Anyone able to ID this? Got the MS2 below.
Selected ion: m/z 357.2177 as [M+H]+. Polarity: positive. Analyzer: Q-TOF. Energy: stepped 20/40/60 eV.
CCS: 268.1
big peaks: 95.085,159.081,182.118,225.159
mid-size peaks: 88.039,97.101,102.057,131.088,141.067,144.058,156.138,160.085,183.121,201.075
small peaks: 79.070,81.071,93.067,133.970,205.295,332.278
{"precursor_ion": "C21H29N2O3+", "formula": "C21H28N2O3", "rdbe": "9", "smiles": "Cc1c(C(C)NC(=O)N2CCOCC(C3CCC3)C2)oc2ccccc12"}
